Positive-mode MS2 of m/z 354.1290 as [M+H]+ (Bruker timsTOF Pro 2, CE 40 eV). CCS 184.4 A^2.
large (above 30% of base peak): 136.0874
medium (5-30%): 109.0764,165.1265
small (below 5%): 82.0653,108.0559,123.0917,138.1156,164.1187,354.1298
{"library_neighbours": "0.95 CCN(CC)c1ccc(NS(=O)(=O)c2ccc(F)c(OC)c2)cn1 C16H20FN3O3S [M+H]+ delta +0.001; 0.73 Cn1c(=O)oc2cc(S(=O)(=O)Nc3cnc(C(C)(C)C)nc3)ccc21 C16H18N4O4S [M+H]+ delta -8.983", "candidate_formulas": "C16H20FN3O3S (+2.2 ppm), C14H25FNO4PS (-2.5 ppm), C16H15N7O3 (-5.4 ppm), C21H20ClNO2 (+9.8 ppm); 83 CHNOPSFCl formulas within 10 ppm", "formula": "C16H20FN3O3S", "precursor_ion": "C16H21FN3O3S+", "fragments": "164.1187 C9H14N3+, 136.0874 C7H10N3+", "groups": "methoxy, sulfonamide, benzene ring, pyridine, aryl fluoride", "smiles": "Fc1cc(OC)ccc1S(=O)(=O)Nc1ccc(N(CC)CC)nc1"}
